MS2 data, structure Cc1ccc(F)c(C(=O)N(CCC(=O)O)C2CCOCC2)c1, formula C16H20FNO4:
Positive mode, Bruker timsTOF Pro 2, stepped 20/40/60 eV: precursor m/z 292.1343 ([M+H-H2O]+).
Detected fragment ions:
                   mz    Relative intensity                   Ion
=================================================================
              137.040                   999               C8H6FO+
              109.045                   332                C7H6F+
              168.082                   167             C9H11FNO+
               83.049                   131                C5H7O+
               83.029                   100
              292.135                    79           C16H19FNO3+
              250.126                    78           C14H17FNO2+
Collision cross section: 163.1
